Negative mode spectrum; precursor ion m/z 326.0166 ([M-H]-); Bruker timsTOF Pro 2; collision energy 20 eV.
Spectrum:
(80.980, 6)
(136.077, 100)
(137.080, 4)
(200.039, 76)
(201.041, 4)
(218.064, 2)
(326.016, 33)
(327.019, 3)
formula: C13H13NO5S2
smiles: COCc1cccc(NS(=O)(=O)c2cc(C(=O)O)cs2)c1
